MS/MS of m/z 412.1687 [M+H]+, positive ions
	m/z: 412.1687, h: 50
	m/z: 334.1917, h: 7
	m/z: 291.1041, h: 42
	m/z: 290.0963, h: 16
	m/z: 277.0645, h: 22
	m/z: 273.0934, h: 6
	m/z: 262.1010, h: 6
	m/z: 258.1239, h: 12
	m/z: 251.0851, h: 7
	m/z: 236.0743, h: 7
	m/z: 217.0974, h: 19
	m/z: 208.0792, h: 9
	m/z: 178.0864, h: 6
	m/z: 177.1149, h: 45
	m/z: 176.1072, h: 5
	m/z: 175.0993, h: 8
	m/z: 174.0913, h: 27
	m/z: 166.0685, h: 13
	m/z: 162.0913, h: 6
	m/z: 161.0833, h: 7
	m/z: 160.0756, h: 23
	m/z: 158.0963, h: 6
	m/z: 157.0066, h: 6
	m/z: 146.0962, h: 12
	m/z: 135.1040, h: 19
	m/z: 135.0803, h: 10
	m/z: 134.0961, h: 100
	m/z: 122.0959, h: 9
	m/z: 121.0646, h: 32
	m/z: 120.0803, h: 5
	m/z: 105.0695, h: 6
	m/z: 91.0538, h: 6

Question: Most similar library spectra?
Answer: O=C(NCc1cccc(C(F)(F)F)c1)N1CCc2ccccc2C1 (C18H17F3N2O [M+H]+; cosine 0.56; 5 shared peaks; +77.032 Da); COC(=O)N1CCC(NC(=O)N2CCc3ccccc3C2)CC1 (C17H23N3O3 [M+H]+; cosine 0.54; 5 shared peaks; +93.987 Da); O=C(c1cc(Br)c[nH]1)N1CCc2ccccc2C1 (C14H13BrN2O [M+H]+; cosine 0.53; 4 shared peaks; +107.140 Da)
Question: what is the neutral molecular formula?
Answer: C22H25N3O3S
Question: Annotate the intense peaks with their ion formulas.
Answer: 177.1149 C11H15NO+, 174.0913 C11H12NO+, 160.0756 C10H10NO+, 134.0961 C9H12N+, 121.0646 C8H9O+
Question: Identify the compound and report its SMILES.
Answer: Cc1cc(C)c(NC(=O)CSc2nnc(COc3c(C)cccc3C)o2)c(C)c1
Question: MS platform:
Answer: Orbitrap ID-X
Question: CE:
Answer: stepped or merged NCE 20/30/60
